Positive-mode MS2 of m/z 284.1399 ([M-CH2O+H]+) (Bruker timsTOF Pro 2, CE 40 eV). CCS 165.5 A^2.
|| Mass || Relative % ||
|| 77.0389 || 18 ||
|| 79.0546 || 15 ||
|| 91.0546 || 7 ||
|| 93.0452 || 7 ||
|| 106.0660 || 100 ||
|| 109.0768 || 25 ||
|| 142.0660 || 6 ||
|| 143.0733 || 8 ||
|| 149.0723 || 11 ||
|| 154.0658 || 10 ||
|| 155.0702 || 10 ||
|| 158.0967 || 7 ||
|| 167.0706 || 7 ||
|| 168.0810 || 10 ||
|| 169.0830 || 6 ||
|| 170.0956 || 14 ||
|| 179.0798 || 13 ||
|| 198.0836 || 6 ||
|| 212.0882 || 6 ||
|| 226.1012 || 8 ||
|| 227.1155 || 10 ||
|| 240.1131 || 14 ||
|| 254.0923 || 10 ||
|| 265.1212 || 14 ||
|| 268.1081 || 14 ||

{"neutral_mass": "313.1426", "candidate_formulas": "C17H19N3O3 (+1.7 ppm), C14H26ClF2NS (-3.4 ppm), C12H20ClN7O (+4.5 ppm), C10H24FN5OS2 (+8.2 ppm), C10H24N3O6P (+9.3 ppm); 35 CHNOPSFCl formulas within 10 ppm", "formula": "C17H19N3O3", "smiles": "c1cc(CC(=O)O)cc(NC(=O)C2CCc3cnc(C)n3C2)c1"}
